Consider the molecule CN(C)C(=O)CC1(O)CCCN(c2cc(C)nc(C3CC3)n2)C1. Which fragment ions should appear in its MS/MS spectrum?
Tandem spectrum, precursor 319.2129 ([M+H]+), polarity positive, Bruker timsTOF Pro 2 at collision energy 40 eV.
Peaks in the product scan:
319.213  2
301.203  3
256.145  12
232.145  100
228.149  3
176.119  3
162.103  5
152.107  2
124.076  2
